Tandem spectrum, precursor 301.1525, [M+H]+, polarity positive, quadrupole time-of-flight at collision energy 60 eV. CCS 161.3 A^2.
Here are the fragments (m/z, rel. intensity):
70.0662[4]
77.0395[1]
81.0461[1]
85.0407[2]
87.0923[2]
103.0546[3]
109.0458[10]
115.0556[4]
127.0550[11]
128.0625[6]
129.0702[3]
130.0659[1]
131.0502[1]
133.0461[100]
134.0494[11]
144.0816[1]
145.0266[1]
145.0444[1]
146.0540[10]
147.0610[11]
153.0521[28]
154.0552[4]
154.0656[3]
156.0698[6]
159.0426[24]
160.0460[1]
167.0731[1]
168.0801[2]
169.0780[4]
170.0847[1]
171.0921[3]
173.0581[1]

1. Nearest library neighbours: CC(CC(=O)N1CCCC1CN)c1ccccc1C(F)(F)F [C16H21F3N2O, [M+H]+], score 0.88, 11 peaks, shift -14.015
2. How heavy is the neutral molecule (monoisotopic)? 300.1449
3. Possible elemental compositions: C15H19F3N2O (+0.9 ppm), C17H23ClF2 (-1.4 ppm), C9H22ClFN6O2 (-8.2 ppm), C15H25ClN2S (+8.4 ppm); 29 CHNOPSFCl formulas within 10 ppm
4. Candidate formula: C15H19F3N2O
5. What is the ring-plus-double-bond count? 6
6. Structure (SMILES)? CC(CC(=O)N1CCC(N)C1)c1ccccc1C(F)(F)F
